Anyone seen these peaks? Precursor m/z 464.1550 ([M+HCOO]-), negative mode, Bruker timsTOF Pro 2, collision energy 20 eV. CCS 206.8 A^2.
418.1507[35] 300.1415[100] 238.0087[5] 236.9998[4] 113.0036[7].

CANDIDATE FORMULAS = C16H25F4NO7 (+0.2 ppm), C22H26FNO4S (+0.3 ppm), C18H25N7OS2 (+1.4 ppm), C20H29ClF2NO2P (-5.9 ppm); 143 CHNOPSFCl formulas within 10 ppm
FORMULA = C22H26FNO4S
SMILES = c1ccc(CN(C(=O)C(C)Oc2ccc(CC)cc2)C2CCS(=O)(=O)C2)c(F)c1
NAME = N-(1,1-dioxo-1lambda6-thiolan-3-yl)-2-(4-ethylphenoxy)-N-[(2-fluorophenyl)methyl]propanamide
